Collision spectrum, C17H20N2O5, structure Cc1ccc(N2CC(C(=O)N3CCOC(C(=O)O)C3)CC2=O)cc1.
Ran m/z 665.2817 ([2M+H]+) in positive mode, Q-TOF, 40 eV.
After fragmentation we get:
120.081=23 (C8H10N+)
214.071=23 (C9H12NO5+)
333.145=100 (C17H21N2O5+)
CCS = 247.4
